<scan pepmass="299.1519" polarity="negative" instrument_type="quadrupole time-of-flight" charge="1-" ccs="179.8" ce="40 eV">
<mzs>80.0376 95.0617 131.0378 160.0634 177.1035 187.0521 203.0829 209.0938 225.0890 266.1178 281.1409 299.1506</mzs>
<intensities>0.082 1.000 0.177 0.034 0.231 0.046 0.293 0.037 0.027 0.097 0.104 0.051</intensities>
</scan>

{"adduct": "[M-H]-", "formula": "C16H20N4O2", "smiles": "Cc1ccc(C(=O)N(C)C)cc1NC(=O)c1cnn(C)c1C", "name": "N-[5-(dimethylcarbamoyl)-2-methylphenyl]-1,5-dimethyl-1H-pyrazole-4-carboxamide"}
